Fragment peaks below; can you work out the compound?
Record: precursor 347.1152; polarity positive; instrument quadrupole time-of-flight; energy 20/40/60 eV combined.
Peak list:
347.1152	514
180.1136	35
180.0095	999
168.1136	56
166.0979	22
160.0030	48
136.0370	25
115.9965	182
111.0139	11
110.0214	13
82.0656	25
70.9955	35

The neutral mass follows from [M+H]+ as 347.1152 - 1.0073 = 346.1079 Da.
There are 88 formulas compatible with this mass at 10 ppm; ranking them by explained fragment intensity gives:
C14H17F3N4OS +1.2 ppm, 100%
C11H18F4N4O2S -2.1 ppm, 100%
C13H19ClF4N2O2 +2.3 ppm, 100%
Tie-break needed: C14H17F3N4OS = C11H18F4N4O2S on fragment coverage. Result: C14H17F3N4OS (+1.2 ppm, RDBE 7).
How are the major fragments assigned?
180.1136 C9H14N3O+, loss of C5H4F3NS
180.0095 C6H5F3NS+, loss of C8H13N3O
168.1136 C8H14N3O+, loss of C6H4F3NS
160.0030 C6H4F2NS+, loss of C8H14FN3O
Correct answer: Cc1noc(C2CCN(Cc3cnc(CC(F)(F)F)s3)CC2)n1 with formula C14H17F3N4OS
